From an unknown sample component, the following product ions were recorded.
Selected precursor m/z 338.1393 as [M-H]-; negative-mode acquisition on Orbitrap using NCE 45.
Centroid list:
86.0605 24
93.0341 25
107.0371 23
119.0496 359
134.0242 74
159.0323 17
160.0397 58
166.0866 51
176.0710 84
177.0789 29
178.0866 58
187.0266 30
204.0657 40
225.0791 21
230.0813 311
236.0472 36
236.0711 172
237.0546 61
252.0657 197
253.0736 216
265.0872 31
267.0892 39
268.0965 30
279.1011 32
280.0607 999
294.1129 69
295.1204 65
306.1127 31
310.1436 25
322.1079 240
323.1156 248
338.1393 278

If [M-H]- is correct, the neutral compound is 338.1393 + 1.0073 = 339.1466 Da.
At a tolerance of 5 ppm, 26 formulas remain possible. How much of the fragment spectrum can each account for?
C10H19F2N7O4 -0.2 ppm, 87%
C18H23F2NOS -0.8 ppm, 84%
C20H21NO4 -1.4 ppm, 99%
C13H21N7O2S -3.4 ppm, 95%
The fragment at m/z 279.1011 argues against C13H21N7O2S, since only C20H21NO4 gives a fit, namely C18H15O3-.
C20H21NO4 is favoured by the fragmentation data (-1.4 ppm; RDBE 11).
Going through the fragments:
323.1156 C19H17NO4-, loss of a methyl radical (CH3)
322.1079 C19H16NO4-, loss of CH4
280.0607 C16H10NO4-, loss of C4H10
253.0736 C15H11NO3-, loss of C5H9O
252.0657 C15H10NO3-, loss of C5H10O
236.0711 C15H10NO2-, loss of C5H10O2
230.0813 C13H12NO3-, loss of C7H8O
176.0710 C10H10NO2-, loss of C10H10O2
119.0496 C8H7O-, loss of C12H13NO3
Structural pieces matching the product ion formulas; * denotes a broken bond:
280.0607 *Oc1ccc(C2CC(=O)c3cc(NC(*)=O)ccc3O2)cc1
253.0736 *Nc1ccc2c(c1)C(=O)CC(c1ccc(O*)cc1)O2
252.0657 *Nc1ccc2c(c1)C(=O)CC(c1ccc(O*)cc1)O2
236.0711 *Nc1ccc2c(c1)C(=O)CC(c1ccc(*)cc1)O2
Best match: CCCC(=O)Nc1ccc2c(c1)C(=O)CC(c1ccc(OC)cc1)O2 [C20H21NO4]
